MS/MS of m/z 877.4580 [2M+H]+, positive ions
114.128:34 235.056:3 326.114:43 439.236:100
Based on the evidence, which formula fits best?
C24H30N4O4
Formula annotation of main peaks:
326.114 C17H16N3O4+; 114.128 C7H16N+
Structure, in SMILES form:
c12nn(CC(=O)N3C(C)CCCC3C)c(=O)cc1CN(C(=O)OCc1ccccc1)CC2
Instrument:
Bruker timsTOF Pro 2
CE:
40 eV
Collision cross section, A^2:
292.2
